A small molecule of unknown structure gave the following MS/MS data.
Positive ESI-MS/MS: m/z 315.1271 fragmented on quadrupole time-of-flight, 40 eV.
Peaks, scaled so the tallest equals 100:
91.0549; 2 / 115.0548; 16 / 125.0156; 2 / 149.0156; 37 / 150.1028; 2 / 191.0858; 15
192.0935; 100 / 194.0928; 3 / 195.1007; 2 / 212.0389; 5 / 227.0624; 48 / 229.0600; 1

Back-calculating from [M+H]+, 315.1271 - 1.0073 yields a neutral mass of 314.1198 Da.
Exam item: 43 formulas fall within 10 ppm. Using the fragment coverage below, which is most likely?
C13H16F2N4O3 +2.5 ppm, 100%
C18H19ClN2O +3.9 ppm, 97%
C16H15FN4O2 +6.1 ppm, 100%
Explained-intensity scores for C18H19ClN2O and C13H16F2N4O3 are indistinguishable; the molecular formula is C18H19ClN2O (+3.9 ppm, RDBE 10).
Reading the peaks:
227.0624 C15H12Cl+, loss of C3H8N2O
192.0935 C15H12+, loss of C3H8ClN2O
191.0858 C15H11+, loss of C3H9ClN2O
149.0156 C9H6Cl+, loss of C9H14N2O
115.0548 C9H7+, loss of C9H13ClN2O
The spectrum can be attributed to 3-amino-1-(7-chloro-3-phenyl-1,2,3,4-tetrahydroisoquinolin-2-yl)propan-1-one, C18H19ClN2O, NCCC(=O)N1Cc2cc(Cl)ccc2CC1c1ccccc1.
